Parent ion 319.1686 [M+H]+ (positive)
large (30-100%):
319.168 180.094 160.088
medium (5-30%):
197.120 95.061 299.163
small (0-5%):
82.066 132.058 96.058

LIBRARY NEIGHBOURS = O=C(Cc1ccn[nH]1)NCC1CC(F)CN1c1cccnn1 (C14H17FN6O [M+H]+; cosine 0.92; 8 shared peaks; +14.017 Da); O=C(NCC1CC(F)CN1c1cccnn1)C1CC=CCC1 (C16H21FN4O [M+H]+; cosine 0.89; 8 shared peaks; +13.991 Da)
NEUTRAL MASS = 318.1604
FORMULA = C15H19FN6O
PRECURSOR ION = C15H20FN6O+
SMILES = Cn1cc(CC(=O)NCC2CC(F)CN2c2cccnn2)cn1
NAME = N-{[(2S,4S)-4-fluoro-1-(pyridazin-3-yl)pyrrolidin-2-yl]methyl}-2-(1-methyl-1H-pyrazol-4-yl)acetamide
INSTRUMENT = Bruker timsTOF Pro 2
COLLISION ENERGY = stepped 20/40/60 eV
CCS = 173.8
